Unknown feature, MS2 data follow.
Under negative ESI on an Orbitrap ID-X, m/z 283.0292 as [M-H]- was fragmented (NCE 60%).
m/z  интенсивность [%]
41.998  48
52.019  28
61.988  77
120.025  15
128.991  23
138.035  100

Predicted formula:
C12H10ClFN2O3
Which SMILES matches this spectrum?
O=C(O)C1=NN(Cc2ccc(F)cc2Cl)C(=O)CC1
